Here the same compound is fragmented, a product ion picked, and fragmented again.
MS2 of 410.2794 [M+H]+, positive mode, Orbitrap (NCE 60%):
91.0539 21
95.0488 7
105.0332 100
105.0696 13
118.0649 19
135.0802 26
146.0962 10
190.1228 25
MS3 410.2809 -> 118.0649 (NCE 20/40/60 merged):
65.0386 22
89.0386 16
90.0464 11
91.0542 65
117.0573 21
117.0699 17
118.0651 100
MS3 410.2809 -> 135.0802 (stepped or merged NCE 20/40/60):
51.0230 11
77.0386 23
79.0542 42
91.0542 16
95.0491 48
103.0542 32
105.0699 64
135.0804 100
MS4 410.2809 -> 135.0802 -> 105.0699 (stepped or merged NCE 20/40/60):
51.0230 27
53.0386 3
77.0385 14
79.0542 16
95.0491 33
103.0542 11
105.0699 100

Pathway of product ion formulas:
C25H36N3O2+ -(C17H28N2O2)-> C8H8N+
C25H36N3O2+ -(C16H25N3O)-> C9H11O+ -(CH2O)-> C8H9+
Q: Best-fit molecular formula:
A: C25H35N3O2
Q: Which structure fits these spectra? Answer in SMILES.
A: CCN(CC)Cc1ccc(C(=O)N(CCc2ccccc2OC)C2CCNC2)cc1
